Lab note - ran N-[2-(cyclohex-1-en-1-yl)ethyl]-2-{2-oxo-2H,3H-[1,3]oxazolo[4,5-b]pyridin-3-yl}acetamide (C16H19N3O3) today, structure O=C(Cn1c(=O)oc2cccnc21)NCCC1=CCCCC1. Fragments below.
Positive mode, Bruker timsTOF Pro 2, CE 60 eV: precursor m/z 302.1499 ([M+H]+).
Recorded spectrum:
67.055, int 14 [C5H7+] | 79.055, int 7 [C6H7+] | 81.071, int 5 [C6H9+] | 82.029, int 77 [C4H4NO+] | 94.029, int 18 [C5H4NO+] | 95.061, int 6 | 96.045, int 5 [C5H6NO+] | 123.056, int 100 [C6H7N2O+]
